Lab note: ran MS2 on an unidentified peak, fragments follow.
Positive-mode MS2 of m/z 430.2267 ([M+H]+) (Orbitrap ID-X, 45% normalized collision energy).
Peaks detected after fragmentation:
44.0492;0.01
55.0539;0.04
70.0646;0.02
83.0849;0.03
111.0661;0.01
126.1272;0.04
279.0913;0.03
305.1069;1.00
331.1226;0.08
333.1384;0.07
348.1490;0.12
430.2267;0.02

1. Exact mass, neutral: 429.2198
2. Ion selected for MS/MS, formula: C22H32N5O2S+
3. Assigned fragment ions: 348.1490 C16H22N5O2S+; 333.1384 C16H21N4O2S+; 331.1226 C16H19N4O2S+; 305.1069 C14H17N4O2S+; 126.1272 C8H16N+
4. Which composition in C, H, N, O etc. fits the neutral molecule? C22H31N5O2S
5. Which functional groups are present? tertiary amine, aniline nitrogen, benzene ring, piperazine, pyrimidine
6. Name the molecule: 2-(4-CYCLOHEXYLPIPERAZIN-1-YL)-5-(3,4-DIMETHYLBENZENESULFONYL)PYRIMIDIN-4-AMINE
7. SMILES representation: Cc1ccc(S(=O)(=O)c2cnc(N3CCN(C4CCCCC4)CC3)nc2N)cc1C
